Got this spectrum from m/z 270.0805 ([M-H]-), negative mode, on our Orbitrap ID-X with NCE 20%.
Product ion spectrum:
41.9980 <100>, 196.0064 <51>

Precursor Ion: C12H16NO4S-
Formula: C12H17NO4S
Groups: carboxylic acid, carbamate, thiophene
Smiles: CC(C)(C)OC(=O)NC(CC(=O)O)c1ccsc1
